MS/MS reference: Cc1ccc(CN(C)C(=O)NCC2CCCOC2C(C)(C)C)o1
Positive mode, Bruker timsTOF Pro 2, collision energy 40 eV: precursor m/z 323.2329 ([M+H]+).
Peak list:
71.0496 (37, C4H7O+), 81.0700 (120, C6H9+), 85.0659 (62, C5H9O+), 95.0499 (999, C6H7O+), 95.0866 (118, C7H11+), 99.0815 (116, C6H11O+), 100.0767 (45, C5H10NO+), 109.1025 (28, C8H13+), 111.0811 (33, C7H11O+), 123.1175 (39, C9H15+), 128.1079 (28, C7H14NO+), 137.1334 (73, C10H17+), 140.1078 (26, C8H14NO+), 152.1076 (49, C9H14NO+), 152.1441 (26, C10H18N+), 156.1028 (52, C8H14NO2+), 156.1393 (171, C9H18NO+), 170.1543 (36, C10H20NO+), 180.1392 (89, C11H18NO+), 198.1499 (257, C11H20NO2+)
